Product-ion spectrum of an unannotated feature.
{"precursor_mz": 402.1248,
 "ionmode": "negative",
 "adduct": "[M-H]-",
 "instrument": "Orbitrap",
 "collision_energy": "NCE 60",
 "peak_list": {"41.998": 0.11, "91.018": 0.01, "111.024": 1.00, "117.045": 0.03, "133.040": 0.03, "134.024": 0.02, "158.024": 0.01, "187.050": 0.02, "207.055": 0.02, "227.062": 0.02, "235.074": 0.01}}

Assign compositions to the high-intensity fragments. 41.998 CNO-. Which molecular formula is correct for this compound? C23H18FN3O3. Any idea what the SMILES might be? CC(Oc1ccccc1F)C(=O)Nc1ccc(-c2nc(-c3ccccc3)no2)cc1.
